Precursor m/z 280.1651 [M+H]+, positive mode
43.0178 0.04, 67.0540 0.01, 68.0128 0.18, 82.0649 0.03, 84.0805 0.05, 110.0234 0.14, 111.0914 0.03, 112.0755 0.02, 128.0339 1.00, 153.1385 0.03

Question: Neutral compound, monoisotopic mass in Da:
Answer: 279.1583
Question: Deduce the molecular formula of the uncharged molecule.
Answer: C14H21N3O3
Question: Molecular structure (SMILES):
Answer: C1CCN(C(=O)c2ncoc2C)CC1C(=O)NCCC
Question: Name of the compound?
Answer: 1-(5-methyl-1,3-oxazole-4-carbonyl)-N-propylpiperidine-3-carboxamide
Question: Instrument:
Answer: Orbitrap ID-X
Question: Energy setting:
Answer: NCE 60
